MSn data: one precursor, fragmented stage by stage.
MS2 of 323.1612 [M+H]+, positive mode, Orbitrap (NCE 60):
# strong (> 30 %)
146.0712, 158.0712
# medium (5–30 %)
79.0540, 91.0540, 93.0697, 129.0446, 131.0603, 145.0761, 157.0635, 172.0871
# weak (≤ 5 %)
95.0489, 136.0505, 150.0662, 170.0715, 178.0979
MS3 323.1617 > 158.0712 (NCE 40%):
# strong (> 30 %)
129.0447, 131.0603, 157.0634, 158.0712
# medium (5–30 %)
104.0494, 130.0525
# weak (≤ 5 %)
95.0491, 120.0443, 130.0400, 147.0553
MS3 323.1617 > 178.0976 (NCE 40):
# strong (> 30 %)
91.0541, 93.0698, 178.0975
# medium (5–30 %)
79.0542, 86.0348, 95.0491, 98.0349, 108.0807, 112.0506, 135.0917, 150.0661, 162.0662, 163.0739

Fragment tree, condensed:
C17H19N6O+ -(C8H11N3O)-> C9H8N3+
C17H19N6O+ -(C8H7N3)-> C9H12N3O+
Identify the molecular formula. C17H18N6O. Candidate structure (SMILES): O=c1[nH]nc(C2C(C3CC3)CCN2c2ncnc3ccccc23)[nH]1.
